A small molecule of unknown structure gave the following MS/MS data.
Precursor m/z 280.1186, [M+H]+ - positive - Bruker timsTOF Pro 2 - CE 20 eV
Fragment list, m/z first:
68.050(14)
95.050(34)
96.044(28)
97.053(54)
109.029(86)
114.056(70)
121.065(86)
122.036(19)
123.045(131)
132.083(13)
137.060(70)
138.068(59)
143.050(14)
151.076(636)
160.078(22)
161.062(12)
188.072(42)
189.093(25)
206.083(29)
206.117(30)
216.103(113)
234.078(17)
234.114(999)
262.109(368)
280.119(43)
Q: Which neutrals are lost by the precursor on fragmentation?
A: H2O (water) to 262.109; CH2O2 (formic acid (or H2O + CO)) to 234.114
Q: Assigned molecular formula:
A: C14H17NO5
Q: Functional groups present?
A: carboxylic acid; amide; benzene ring
Q: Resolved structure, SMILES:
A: CCOc1ccccc1OCC(=O)NC1(C(=O)O)CC1
